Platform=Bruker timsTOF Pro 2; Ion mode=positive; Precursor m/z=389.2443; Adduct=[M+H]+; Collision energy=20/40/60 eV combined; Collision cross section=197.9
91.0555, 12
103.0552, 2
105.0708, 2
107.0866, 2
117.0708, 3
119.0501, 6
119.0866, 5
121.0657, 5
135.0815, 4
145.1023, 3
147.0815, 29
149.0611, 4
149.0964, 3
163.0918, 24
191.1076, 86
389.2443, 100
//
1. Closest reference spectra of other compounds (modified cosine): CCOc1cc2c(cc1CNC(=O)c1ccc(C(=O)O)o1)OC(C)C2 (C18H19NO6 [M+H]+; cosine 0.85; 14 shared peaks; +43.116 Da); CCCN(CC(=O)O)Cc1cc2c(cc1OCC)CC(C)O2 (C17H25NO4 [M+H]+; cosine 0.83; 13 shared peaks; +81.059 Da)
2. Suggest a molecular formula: C22H32N2O4
3. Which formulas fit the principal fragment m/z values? 191.1076 C12H15O2+, 147.0815 C10H11O+, 121.0657 C8H9O+, 119.0501 C8H7O+, 91.0555 C7H7+
4. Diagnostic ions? 91.0555 = benzyl/tropylium
5. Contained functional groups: amide, tertiary amine, benzene ring, piperidine, morpholine
6. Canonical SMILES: CCOc1cc2c(cc1CN1CCC(C(=O)N3CCOCC3)CC1)OC(C)C2
